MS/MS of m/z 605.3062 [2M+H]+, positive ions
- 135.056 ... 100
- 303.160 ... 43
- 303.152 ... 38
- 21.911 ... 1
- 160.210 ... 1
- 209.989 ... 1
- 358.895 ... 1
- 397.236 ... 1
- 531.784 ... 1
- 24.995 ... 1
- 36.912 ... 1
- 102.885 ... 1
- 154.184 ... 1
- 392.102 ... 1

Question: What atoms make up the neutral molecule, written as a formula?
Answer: C14H18N6O2
Question: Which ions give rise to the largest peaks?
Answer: 135.056 C7H7N2O+
Question: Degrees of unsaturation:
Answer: 9
Question: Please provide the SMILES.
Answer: CNc1ccc(C(=O)N2CCCCC2c2nc(=O)[nH][nH]2)cn1
Question: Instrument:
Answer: Bruker timsTOF Pro 2
Question: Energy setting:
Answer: 20/40/60 eV combined
